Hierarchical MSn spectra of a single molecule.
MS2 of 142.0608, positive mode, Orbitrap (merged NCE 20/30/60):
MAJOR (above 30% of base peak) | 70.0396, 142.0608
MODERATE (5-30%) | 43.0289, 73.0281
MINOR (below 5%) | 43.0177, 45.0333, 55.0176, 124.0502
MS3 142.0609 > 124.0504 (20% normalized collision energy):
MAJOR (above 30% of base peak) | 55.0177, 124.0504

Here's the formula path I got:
C5H8N3O2+ -(H2O)-> C5H6N3O+
- Precursor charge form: [M+H]+
- Top-ranked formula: C5H7N3O2
- What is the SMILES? O=C(O)CCn1cncn1
